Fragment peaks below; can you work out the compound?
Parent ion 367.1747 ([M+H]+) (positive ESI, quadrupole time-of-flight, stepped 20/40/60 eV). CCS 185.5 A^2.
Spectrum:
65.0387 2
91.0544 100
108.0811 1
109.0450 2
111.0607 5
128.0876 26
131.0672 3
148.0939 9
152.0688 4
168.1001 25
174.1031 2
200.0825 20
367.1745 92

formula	C18H21F3N4O
smiles	CC1(C)C(C(F)(F)F)CCN1C(=O)Nc1ccn(Cc2ccccc2)n1
name	N-(1-benzyl-1H-pyrazol-3-yl)-2,2-dimethyl-3-(trifluoromethyl)pyrrolidine-1-carboxamide
